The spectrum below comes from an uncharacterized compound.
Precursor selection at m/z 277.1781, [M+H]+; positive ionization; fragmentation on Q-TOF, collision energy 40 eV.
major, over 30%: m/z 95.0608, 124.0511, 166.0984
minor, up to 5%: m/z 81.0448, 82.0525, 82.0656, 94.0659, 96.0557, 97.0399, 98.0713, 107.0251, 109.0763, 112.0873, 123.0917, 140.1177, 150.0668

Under [M+H]+, neutral M equals 277.1781 - 1.0073 = 276.1708 Da.
12 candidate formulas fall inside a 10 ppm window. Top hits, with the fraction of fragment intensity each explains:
C10H21FN6O2 -0.6 ppm, 100%
C13H20N6O +3.5 ppm, 100%
C17H24O3 -6.2 ppm, 73%
Tied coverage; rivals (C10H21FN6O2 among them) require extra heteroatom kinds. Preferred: C13H20N6O, +3.5 ppm, RDBE 7.
Fragment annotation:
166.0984 C8H12N3O+, loss of C5H9N3
124.0511 C5H6N3O+, loss of C8H15N3
123.0917 C7H11N2+, loss of C6H10N4O
109.0763 C6H9N2+, loss of C7H12N4O
98.0713 C4H8N3+, loss of C9H13N3O
96.0557 C4H6N3+, loss of C9H15N3O
95.0608 C5H7N2+, loss of C8H14N4O
81.0448 C4H5N2+, loss of C9H16N4O
Each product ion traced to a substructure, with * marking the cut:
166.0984 *C(=O)Nc1cn(C)nc1C(C)C
124.0511 *C(=O)Nc1cn(C)nc1*
123.0917 *c1cn(C)nc1C(C)C
98.0713 *Nc1cn(C)nc1*
Solution: 3-[1-methyl-3-(propan-2-yl)-1H-pyrazol-4-yl]-1-[2-(1H-pyrazol-4-yl)ethyl]urea (C13H20N6O), SMILES CC(C)c1nn(C)cc1NC(=O)NCCc1cn[nH]c1.
